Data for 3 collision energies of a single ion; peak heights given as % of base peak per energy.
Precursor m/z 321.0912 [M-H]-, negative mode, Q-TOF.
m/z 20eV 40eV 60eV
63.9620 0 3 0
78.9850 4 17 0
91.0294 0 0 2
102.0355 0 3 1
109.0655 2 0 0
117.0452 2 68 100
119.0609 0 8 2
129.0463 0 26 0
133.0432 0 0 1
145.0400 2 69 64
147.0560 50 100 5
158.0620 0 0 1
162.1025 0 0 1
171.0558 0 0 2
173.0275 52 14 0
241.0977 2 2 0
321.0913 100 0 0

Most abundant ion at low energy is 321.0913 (C15H17N2O4S-); at high energy it is 117.0452 (C7H5N2-).
Q: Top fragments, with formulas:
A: 173.0275 C7H9O3S-; 147.0560 C8H7N2O-; 145.0400 C8H5N2O-; 129.0463 C8H5N2-; 117.0452 C7H5N2-; 78.9850 CH3O2S-
Q: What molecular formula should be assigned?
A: C15H18N2O4S
Q: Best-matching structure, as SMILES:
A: CS(=O)(=O)CC1(CC(=O)N2CC(=O)Nc3ccccc32)CC1
